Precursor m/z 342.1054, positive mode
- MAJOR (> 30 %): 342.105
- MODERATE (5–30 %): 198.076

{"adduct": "[M+H]+", "neutral_mass": "341.0987", "formula": "C15H14F3N3O3", "instrument": "Orbitrap ID-X", "collision_energy": "15% (normalized)"}
